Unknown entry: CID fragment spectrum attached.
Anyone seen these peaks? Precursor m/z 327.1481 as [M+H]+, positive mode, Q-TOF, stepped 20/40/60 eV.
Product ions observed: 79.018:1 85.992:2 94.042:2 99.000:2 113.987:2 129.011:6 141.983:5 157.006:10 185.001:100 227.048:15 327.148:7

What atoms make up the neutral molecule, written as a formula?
C16H23ClN2O3
Deduced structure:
COc1cc(C(=O)N2CCNC(C)C2)cc(Cl)c1OC(C)C
